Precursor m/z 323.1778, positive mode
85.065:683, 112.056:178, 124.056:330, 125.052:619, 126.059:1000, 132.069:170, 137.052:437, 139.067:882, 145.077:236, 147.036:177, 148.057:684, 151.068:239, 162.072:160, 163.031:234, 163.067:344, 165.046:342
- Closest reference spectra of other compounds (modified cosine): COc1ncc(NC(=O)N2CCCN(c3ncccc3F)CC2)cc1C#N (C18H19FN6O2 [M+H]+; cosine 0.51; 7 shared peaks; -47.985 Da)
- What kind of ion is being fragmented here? [M+H]+
- Formulas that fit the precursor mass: C14H24F2N2O4 (+0.3 ppm), C17H23FN2O3 (+3.9 ppm), C20H22N2O2 (+7.4 ppm); 30 CHNOPSFCl formulas within 10 ppm
- From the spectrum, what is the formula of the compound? C17H23FN2O3
- What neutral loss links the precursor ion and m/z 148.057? C8H17NO3
- Detected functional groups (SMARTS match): amide, aniline nitrogen, benzene ring, aryl fluoride
- Name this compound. N-(3-fluoro-4-{[(oxolan-2-yl)methyl]amino}phenyl)oxane-2-carboxamide
- What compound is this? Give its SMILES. O=C(Nc1ccc(NCC2CCCO2)c(F)c1)C1CCCCO1
- Instrument: Bruker timsTOF Pro 2
- CE: 60 eV
